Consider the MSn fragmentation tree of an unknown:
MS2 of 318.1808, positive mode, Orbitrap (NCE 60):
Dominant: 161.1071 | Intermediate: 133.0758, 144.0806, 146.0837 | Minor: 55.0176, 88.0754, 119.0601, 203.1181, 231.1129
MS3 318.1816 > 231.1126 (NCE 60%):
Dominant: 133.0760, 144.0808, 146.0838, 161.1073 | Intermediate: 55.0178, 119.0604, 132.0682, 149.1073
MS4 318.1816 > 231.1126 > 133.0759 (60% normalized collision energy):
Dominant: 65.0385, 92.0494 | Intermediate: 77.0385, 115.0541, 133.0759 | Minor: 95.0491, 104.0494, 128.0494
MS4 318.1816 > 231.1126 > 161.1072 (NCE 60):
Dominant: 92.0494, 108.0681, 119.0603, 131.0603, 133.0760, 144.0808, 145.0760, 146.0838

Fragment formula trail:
C17H24N3O3+ -(C4H9NO)-> C13H15N2O2+ -(C5H6O2)-> C8H9N2+
C17H24N3O3+ -(C4H9NO)-> C13H15N2O2+ -(C3H2O2)-> C10H13N2+
In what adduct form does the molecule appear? [M+H]+. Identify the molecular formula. C17H23N3O3. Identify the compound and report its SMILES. c1ccc2c(c1)N(CCC(=O)N1CCOCC1)C(=O)C(C)(C)N2.
